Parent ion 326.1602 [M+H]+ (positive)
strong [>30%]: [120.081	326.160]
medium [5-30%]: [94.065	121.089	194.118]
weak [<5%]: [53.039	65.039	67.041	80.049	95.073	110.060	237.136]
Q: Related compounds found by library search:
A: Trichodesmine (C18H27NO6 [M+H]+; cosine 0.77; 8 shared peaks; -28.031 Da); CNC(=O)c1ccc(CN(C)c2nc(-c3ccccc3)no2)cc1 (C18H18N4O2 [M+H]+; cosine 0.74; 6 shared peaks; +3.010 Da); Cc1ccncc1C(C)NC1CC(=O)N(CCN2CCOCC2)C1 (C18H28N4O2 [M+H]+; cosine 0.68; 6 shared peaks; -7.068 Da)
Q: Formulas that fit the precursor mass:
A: C12H19F4N5O (+1.1 ppm), C16H23NO6 (+1.2 ppm), C9H20F5N5O2 (-2.4 ppm), C10H24N5O5P (+4.4 ppm); 15 CHNOPSFCl formulas within 5 ppm
Q: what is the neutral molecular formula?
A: C16H23NO6
Q: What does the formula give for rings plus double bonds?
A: 6
Q: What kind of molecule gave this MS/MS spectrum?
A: Organoheterocyclic compounds > Pyrrolizines
Q: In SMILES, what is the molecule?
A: CC1C(=O)OCC2=CCN3CCC(OC(=O)C(C)(O)C1(C)O)C23
Q: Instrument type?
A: Orbitrap ID-X, MSn scans merged into one pseudo-MS2
Q: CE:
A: NCE 20/40/45/60 merged
